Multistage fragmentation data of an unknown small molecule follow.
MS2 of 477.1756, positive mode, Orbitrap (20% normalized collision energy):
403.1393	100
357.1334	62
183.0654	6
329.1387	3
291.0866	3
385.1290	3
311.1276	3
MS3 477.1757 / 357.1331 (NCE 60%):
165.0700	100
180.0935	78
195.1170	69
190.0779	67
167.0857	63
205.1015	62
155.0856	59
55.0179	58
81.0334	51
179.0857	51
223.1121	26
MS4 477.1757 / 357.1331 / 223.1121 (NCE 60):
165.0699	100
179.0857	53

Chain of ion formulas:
C24H29O10+, minus C4H8O4 gives C20H21O6+, minus C4H6O5 gives C16H15O+
Question: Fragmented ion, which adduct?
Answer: [M+H]+
Question: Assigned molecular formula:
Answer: C24H28O10
Question: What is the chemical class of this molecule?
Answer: Lipids and lipid-like molecules > Prenol lipids > Terpene lactones
Question: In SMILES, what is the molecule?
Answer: COC(=O)C1(O)C(OC(C)=O)CCC2C3(CC(c4ccoc4)OC3=O)C(C)=CCC21C(=O)OC
